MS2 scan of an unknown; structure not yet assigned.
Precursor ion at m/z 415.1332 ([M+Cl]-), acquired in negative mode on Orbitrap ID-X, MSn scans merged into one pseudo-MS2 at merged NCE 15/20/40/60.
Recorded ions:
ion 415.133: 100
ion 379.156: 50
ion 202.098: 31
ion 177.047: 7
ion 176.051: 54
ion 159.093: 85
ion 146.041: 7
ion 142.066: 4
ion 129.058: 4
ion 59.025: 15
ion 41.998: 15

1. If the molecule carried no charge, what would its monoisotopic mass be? 380.1649
2. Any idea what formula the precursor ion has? C21H21ClFN4O2-
3. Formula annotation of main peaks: 379.156 C21H20FN4O2-, 202.098 C11H12N3O-, 177.047 C9H6FN2O-, 176.051 C10H7FNO-, 159.093 C10H11N2-, 146.041 C9H5FN-, 59.025 CH3N2O-, 41.998 CNO-
4. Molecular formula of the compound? C21H21FN4O2
5. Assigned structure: O=C(NCCc1c[nH]c2ccccc12)NC1CC(=O)N(c2ccc(F)cc2)C1
